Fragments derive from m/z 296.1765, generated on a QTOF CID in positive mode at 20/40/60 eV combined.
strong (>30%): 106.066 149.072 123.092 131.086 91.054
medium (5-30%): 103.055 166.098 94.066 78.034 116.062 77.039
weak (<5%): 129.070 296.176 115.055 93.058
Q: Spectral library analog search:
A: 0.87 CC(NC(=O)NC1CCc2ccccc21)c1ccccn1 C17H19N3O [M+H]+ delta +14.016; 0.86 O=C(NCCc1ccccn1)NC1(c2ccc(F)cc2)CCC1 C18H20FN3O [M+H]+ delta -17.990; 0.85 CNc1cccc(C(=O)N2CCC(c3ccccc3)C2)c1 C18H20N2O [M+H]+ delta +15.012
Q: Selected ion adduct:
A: [M+H]+
Q: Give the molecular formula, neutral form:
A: C18H21N3O
Q: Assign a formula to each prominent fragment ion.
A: 149.072 C8H9N2O+, 123.092 C7H11N2+, 106.066 C7H8N+
Q: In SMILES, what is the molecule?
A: O=C(NCCc1ccccn1)NC1(c2ccccc2)CCC1
